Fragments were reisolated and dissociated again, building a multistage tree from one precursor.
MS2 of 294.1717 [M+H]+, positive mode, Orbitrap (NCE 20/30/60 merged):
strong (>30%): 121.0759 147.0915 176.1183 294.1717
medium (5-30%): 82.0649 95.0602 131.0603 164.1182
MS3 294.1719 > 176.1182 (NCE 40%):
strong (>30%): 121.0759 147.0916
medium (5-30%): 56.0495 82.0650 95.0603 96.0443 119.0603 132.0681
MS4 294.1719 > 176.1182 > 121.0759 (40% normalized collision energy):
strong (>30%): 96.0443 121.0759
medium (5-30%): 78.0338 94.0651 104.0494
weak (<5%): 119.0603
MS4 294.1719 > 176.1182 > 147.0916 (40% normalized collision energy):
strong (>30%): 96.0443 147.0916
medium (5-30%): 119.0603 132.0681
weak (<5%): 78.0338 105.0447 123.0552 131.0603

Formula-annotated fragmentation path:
C17H20N5+ -(C7H6N2)-> C10H14N3+ -(C3H5N)-> C7H9N2+
C17H20N5+ -(C7H6N2)-> C10H14N3+ -(CH3N)-> C9H11N2+
Formula	C17H19N5
Smiles	c1ccc(N2CCN(Cc3nc4ccccc4[nH]3)CC2)nc1
